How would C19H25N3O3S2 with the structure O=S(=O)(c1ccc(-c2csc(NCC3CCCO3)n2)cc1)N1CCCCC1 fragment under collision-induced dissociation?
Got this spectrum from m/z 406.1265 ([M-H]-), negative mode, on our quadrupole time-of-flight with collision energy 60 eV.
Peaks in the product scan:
MZ: 173.0186, 189.0127, 258.0825, 321.0592
Rel. Int.: 39, 100, 9, 5
